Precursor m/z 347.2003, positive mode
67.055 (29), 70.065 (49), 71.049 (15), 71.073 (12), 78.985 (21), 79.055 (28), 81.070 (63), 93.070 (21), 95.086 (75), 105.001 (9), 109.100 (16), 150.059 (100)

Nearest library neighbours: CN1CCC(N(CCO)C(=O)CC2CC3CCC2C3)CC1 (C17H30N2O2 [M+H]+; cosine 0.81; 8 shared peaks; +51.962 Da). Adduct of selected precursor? [M+H]+. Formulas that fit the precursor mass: C16H30N2O4S (+1.1 ppm), C18H32Cl2N2 (-3.6 ppm), C11H28F2N6O2S (-9.3 ppm), C19H32ClFS (+9.5 ppm), C13H26N6O5 (-9.9 ppm); 35 CHNOPSFCl formulas within 10 ppm. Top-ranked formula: C16H30N2O4S. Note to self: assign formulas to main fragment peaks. 150.059 C5H12NO2S+, 95.086 C7H11+, 81.070 C6H9+, 70.065 C4H8N+, 67.055 C5H7+. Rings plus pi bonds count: 3. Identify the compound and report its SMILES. CCC(CC)C1CC(NC(=O)N2CCS(=O)(=O)CC2C)CCO1. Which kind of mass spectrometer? Bruker timsTOF Pro 2. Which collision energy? 60 eV. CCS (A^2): 180.7.
